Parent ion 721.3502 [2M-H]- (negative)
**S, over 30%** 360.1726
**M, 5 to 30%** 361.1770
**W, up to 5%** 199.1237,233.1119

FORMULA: C22H23N3O2
FRAGMENTS: 360.1726 C22H22N3O2-
GROUPS: carboxylic acid; tertiary amine; benzene ring; pyrrolidine; pyrazole
SMILES: Cc1ccccc1-c1nn(-c2ccccc2)cc1CN1CCC(C(=O)O)C1
INSTRUMENT: Bruker timsTOF Pro 2
COLLISION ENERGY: 40 eV
CCS: 272.4
